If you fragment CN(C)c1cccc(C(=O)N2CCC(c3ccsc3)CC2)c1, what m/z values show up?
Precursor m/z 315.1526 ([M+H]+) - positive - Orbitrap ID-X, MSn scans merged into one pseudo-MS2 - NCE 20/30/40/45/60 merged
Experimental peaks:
abundant [30-100%]:
315.1524	120.0807	148.0756
less abundant [5-30%]:
95.0490	138.0912	105.0572	104.0493	79.0541	77.0384	42.0338	91.0541	107.0727	78.0463	106.0649	97.0104	51.0229
